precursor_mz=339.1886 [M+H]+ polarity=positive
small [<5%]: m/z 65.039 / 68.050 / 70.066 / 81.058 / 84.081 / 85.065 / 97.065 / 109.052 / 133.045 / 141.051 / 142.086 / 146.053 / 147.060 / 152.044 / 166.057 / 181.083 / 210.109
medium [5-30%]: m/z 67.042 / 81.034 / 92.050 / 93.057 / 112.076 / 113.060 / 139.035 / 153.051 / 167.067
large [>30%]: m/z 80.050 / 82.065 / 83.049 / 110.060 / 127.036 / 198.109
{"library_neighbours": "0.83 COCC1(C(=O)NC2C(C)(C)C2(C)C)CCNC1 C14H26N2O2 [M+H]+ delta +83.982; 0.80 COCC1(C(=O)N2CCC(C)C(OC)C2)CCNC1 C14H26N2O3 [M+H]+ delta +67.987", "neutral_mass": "338.1806", "formula": "C18H24F2N2O2", "rdbe": "7", "name": "4-(2,3-difluorophenyl)-1-[3-(methoxymethyl)pyrrolidine-3-carbonyl]piperidine", "smiles": "C1CC(c2cccc(F)c2F)CCN1C(=O)C1(COC)CCNC1", "instrument": "Bruker timsTOF Pro 2", "collision_energy": "60 eV", "ccs": "184.3"}
